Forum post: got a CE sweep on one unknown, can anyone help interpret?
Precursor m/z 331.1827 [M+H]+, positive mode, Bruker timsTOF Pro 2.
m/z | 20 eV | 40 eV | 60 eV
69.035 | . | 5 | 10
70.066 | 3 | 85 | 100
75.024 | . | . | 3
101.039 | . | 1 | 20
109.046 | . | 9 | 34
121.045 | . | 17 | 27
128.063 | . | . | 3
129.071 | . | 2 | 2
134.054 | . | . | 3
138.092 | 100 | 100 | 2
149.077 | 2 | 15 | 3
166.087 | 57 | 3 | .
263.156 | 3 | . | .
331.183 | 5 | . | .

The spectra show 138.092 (C8H12NO+) as the strongest signal at low energy, with 70.066 (C4H8N+) taking its place at high energy.
Based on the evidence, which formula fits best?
C19H23FN2O2
Which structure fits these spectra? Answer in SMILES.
O=C(NCC1(c2ccc(F)cc2)CC1)C1CCCN1C(=O)C1CC1
